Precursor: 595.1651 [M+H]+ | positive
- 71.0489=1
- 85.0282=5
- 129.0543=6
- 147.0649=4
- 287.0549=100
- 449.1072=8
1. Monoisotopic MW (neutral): 594.1585
2. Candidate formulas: C16H29ClF6N8O5S (+0.7 ppm), C27H30O15 (-1.1 ppm), C16H32ClN8O12P (+2.1 ppm), C31H27N6O3PS (-4.2 ppm); 459 CHNOPSFCl formulas within 5 ppm
3. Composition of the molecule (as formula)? C27H30O15
4. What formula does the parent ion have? C27H31O15+
5. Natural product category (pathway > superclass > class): Shikimates and Phenylpropanoids / Flavonoids
6. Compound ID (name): Kaempferol 3-robinobioside
7. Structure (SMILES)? CC1OC(OCC2OC(Oc3c(-c4ccc(O)cc4)oc4cc(O)cc(O)c4c3=O)C(O)C(O)C2O)C(O)C(O)C1O
8. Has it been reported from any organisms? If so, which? Ginkgo biloba, Camellia sinensis and 136 more
9. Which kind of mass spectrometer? Orbitrap ID-X
10. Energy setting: NCE 15
